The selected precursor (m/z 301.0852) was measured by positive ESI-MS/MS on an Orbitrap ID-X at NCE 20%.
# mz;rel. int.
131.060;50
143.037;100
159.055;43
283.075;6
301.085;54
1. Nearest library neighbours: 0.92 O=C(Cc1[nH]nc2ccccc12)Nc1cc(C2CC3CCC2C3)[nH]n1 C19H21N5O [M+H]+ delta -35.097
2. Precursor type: [M+H]+
3. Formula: C15H13ClN4O
4. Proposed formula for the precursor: C15H14ClN4O+
5. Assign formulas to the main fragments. 283.075 C15H12ClN4+; 159.055 C9H7N2O+; 143.037 C6H8ClN2+; 131.060 C8H7N2+
6. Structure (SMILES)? O=C(Cc1c[nH]c2ncccc12)NCc1cc(Cl)ccn1
